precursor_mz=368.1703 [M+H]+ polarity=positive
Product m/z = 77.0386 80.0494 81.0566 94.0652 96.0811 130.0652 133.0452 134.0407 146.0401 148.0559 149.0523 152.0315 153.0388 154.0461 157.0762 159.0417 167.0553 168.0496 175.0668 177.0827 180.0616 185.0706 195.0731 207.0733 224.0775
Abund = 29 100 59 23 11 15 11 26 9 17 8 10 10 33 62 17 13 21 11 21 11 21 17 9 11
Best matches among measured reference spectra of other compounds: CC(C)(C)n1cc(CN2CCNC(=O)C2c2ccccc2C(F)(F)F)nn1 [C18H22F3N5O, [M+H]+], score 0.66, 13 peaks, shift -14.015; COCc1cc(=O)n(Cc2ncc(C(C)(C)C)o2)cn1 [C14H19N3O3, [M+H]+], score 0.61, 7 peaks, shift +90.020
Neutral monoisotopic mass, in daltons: 367.1620
Formula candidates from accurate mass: C17H20F3N5O (+2.8 ppm), C16H22FN5O4 (-7.0 ppm), C19H23F2NO4 (+9.6 ppm); 55 CHNOPSFCl formulas within 10 ppm
Candidate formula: C17H20F3N5O
Peak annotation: 195.0731 C10H9F2N2+, 185.0706 C11H9N2O+, 180.0616 C10H8F2N+, 159.0417 C8H6F3+, 157.0762 C10H9N2+, 154.0461 C8H6F2N+, 130.0652 C9H8N+, 77.0386 C6H5+
Structural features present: lactam, tertiary amine, benzene ring, piperazine, trifluoromethyl
Structure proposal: CC(C)n1cc(CN2CCNC(=O)C2c2ccccc2C(F)(F)F)nn1
Instrument: Bruker timsTOF Pro 2
Energy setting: 60 eV
CCS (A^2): 181.5
